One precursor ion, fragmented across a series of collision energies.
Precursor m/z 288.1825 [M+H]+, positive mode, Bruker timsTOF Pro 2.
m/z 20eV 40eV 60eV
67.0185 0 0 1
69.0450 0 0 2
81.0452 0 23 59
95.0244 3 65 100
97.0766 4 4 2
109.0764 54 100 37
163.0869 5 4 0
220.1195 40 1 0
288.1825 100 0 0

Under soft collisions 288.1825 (C15H22N5O+) leads; under hard collisions 95.0244 (C4H3N2O+) leads.
Question: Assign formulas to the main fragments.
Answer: 220.1195 C10H14N5O+, 109.0764 C6H9N2+, 95.0244 C4H3N2O+, 81.0452 C4H5N2+
Question: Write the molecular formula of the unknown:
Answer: C15H21N5O
Question: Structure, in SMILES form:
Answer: CCn1ccnc1CNC(=O)c1ccnn1C1CCCC1
